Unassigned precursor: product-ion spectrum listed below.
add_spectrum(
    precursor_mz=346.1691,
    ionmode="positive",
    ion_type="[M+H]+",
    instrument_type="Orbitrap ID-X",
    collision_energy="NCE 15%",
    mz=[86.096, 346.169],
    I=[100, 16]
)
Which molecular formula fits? C17H23N5OS. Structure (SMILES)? c1ccc(OC(CC)c2nn3c(CN(CC)CC)nnc3s2)cc1. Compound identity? N-ethyl-N-{[6-(1-phenoxypropyl)[1,2,4]triazolo[3,4-b][1,3,4]thiadiazol-3-yl]methyl}ethanamine.
